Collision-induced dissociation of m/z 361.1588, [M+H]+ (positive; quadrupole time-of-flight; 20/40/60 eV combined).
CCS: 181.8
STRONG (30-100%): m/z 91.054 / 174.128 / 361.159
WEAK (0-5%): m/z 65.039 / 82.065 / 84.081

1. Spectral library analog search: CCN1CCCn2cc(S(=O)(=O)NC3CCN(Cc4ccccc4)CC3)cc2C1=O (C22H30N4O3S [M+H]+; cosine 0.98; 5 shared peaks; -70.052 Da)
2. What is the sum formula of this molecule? C19H24N2O3S
3. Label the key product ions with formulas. 174.128 C12H16N+; 91.054 C7H7+; 82.065 C5H8N+
4. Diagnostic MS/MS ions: 91.054 = benzyl/tropylium, 84.081 = tetrahydropyridinium (piperidine type)
5. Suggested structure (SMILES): COc1ccccc1S(=O)(=O)NC1CCN(Cc2ccccc2)CC1
6. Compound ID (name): N-(1-benzylpiperidin-4-yl)-2-methoxybenzene-1-sulfonamide
